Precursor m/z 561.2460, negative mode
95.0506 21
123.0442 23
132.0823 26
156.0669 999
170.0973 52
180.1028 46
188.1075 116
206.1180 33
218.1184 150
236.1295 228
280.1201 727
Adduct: [2M-H]-
Neutral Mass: 281.1263
Formula: C14H19NO5
Fragments: 280.1201 C14H18NO5-; 236.1295 C13H18NO3-; 218.1184 C13H16NO2-; 188.1075 C12H14NO-; 156.0669 C7H10NO3-
Smiles: O=C(O)C1CC2OCCC2N1C(=O)C1CC2CCC1O2
Instrument: Bruker timsTOF Pro 2
Collision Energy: 60 eV
Ccs: 227.1
